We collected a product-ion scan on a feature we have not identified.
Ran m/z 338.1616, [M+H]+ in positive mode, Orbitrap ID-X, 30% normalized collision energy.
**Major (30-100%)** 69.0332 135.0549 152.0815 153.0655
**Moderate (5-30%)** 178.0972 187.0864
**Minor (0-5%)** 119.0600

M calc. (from [M+H]+): 338.1616 - 1.0073 = 337.1543 Da
Within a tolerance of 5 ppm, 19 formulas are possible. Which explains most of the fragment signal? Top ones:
C18H19N5O2 +1.3 ppm, 100%
C15H20FN5O3 -2.1 ppm, 100%
C16H24N3O3P -3.6 ppm, 100%
C17H24ClN3O2 -4.1 ppm, 100%
Fragment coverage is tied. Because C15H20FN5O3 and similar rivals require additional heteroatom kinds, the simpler C18H19N5O2 is chosen (+1.3 ppm; RDBE 12).
Explaining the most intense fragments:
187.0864 C11H11N2O+, loss of C7H9N3O
178.0972 C9H12N3O+, loss of C9H8N2O
152.0815 C7H10N3O+, loss of C11H10N2O
135.0549 C7H7N2O+, loss of C11H13N3O
69.0332 C4H5O+, loss of C14H15N5O
Pieces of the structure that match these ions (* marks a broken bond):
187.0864 *C(C)Cc1nc(-c2ccccc2)no1
178.0972 *C(C)NC(=O)c1n[nH]c2c1CCC2
152.0815 *NC(=O)c1n[nH]c2c1CCC2
135.0549 *C(=O)c1n[nH]c2c1CCC2
So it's C1CCc2[nH]nc(C(=O)NC(C)Cc3nc(-c4ccccc4)no3)c21, which fits C18H19N5O2.
